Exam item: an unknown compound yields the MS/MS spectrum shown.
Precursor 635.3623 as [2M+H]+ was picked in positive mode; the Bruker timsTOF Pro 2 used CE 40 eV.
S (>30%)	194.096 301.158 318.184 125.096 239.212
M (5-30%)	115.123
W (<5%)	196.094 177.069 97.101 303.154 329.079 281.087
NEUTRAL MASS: 317.1773
PRECURSOR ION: C28H55N6O6S2+
FORMULA: C14H27N3O3S
SMILES: CC1(C)C(C(=O)N2CCCC(CNS(N)(=O)=O)C2)C1(C)C
